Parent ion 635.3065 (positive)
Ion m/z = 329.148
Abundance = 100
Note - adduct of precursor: [2M+Na]+. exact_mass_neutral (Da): 306.1580. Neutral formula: C16H22N2O4. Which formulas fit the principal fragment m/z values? 329.148 C16H22N2NaO4+. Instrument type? Bruker timsTOF Pro 2. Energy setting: 40 eV. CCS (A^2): 242.0.
